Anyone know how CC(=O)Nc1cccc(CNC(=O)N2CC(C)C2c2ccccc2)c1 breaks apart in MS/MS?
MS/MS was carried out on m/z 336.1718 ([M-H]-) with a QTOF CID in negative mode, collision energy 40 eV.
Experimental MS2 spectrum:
189.0676 ... 100 C10H9N2O2-
147.0566 ... 70 C8H7N2O-
119.0618 ... 34 C7H7N2-
161.0726 ... 30 C9H9N2O-
134.0608 ... 19 C8H8NO-
92.0504 ... 3 C6H6N-
218.0907 ... 2
Ion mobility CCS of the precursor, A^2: 181.9
